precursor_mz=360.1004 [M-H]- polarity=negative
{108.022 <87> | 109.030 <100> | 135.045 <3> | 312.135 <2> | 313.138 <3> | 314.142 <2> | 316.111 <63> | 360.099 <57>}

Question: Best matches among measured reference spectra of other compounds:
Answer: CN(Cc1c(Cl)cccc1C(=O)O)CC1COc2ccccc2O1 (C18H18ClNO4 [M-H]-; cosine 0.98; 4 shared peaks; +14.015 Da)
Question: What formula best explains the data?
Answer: C19H20ClNO4
Question: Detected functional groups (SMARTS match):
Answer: carboxylic acid; tertiary amine; benzene ring; aryl chloride
Question: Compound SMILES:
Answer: CCN(Cc1c(Cl)cccc1C(=O)O)CC1COc2ccccc2O1
Question: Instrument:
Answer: Bruker timsTOF Pro 2
Question: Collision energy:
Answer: 20/40/60 eV combined
Question: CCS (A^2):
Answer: 265.7
